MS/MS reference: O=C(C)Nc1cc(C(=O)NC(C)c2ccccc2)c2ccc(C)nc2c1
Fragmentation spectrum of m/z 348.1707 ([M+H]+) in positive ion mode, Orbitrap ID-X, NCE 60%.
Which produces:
strong: 187.0869 [C11H11N2O+]; 202.0978 [C11H12N3O+]; 203.0818 | medium: 105.0699 [C8H9+]; 159.0918 [C10H11N2+]; 188.0709; 229.0978 [C13H13N2O2+]; 244.1085 [C13H14N3O2+] | weak: 160.0758; 200.0948 [C12H12N2O+]
